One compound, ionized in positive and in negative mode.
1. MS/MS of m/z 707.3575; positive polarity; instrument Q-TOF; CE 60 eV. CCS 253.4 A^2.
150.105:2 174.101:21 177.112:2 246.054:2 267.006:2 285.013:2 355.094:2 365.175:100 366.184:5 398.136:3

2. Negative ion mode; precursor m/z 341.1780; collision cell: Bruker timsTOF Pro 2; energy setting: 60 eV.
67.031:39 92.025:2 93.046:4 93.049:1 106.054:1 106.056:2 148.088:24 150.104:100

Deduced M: 342.1841 from 707.3575 as [2M+Na]+, 342.1853 from 341.1780 as [M-H]-.
{"formula": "C19H23FN4O", "fragments": "from the [M-H]- precursor, 150.104 C8H12N3-, 148.088 C8H10N3-, 93.046 C5H5N2-", "name": "N-{[1-(3-fluorophenyl)cyclopropyl]methyl}-2-(1H-pyrazol-3-yl)piperidine-1-carboxamide", "smiles": "O=C(NCC1(c2cccc(F)c2)CC1)N1CCCCC1c1cc[nH]n1"}
